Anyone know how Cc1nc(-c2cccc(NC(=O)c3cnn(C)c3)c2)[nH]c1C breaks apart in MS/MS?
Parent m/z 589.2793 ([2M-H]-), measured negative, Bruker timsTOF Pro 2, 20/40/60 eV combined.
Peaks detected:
186.1025 (3) = C11H12N3-; 212.0820 (19) = C12H10N3O-; 294.1366 (100) = C16H16N5O-
